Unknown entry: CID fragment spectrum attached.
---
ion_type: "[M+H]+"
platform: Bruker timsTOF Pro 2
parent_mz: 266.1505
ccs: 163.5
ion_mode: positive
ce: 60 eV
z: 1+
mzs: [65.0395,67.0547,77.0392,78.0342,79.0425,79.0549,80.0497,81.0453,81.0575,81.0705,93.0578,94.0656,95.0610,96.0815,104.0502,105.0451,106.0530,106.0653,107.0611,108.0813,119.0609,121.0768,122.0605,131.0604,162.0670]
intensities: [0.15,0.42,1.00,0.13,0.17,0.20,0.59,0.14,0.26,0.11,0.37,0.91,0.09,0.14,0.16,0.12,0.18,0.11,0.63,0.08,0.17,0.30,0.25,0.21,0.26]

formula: C13H19N3O3
smiles: CCCN(CC(=O)O)C(=O)c1cncnc1C(C)C
